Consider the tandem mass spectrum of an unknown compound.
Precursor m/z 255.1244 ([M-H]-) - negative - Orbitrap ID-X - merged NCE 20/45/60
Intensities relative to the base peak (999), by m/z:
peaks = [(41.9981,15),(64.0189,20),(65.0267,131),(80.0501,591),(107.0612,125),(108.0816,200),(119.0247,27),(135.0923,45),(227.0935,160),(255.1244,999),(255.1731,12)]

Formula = C14H16N4O
Rdbe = 9
Smiles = Cn1ncc(C2CCC2)c1C(=O)Nc1ccncc1
Name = 4-cyclobutyl-1-methyl-N-(pyridin-4-yl)-1H-pyrazole-5-carboxamide
